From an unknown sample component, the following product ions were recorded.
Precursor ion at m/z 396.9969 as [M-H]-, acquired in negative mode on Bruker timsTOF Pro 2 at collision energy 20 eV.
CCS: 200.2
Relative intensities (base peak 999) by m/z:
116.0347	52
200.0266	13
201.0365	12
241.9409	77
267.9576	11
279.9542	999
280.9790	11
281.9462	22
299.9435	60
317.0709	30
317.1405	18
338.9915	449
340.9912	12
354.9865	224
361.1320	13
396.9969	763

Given [M-H]-, one obtains M = 396.9969 + 1.0073 = 398.0042 Da.
The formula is C14H15BrN4O3S (-1.6 ppm, RDBE 9).
Taking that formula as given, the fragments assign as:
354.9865 C12H12BrN4O2S-, loss of ketene (C2H2O)
338.9915 C12H12BrN4OS-, loss of C2H2O2
299.9435 C9H7BrN3O2S-, loss of C5H7NO
279.9542 C10H7BrN3S-, loss of C4H7NO3
241.9409 C7H5BrN3S-, loss of C7H9NO3
Which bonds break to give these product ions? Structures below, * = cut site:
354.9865 *N1CC(OCC(=O)Nc2cc(-c3ccc(Br)s3)n[nH]2)C1
299.9435 *OCC(=O)Nc1cc(-c2ccc(Br)s2)n[nH]1
241.9409 *Nc1cc(-c2ccc(Br)s2)n[nH]1
Taken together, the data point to CC(=O)N1CC(OCC(=O)Nc2cc(-c3ccc(Br)s3)n[nH]2)C1 (C14H15BrN4O3S).
